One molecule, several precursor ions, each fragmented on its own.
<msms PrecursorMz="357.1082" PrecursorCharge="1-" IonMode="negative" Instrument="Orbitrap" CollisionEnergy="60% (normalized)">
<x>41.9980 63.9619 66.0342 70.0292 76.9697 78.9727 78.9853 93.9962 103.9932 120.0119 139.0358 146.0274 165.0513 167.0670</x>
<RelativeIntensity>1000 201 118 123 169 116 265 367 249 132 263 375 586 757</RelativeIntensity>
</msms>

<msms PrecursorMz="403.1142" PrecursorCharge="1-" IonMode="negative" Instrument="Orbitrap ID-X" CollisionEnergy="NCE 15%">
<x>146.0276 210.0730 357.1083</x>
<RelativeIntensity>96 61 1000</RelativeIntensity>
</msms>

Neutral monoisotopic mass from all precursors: 358.1155 from 357.1082 as [M-H]-, 358.1160 from 403.1142 as [M+HCOO]-.
{"formula": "C16H20F2N2O3S", "fragments": "from the [M+HCOO]- precursor, 357.1083 C16H19F2N2O3S-", "smiles": "CC1(c2ccc(F)c(F)c2)CC1C(=O)NC1CC(NS(C)(=O)=O)C1"}
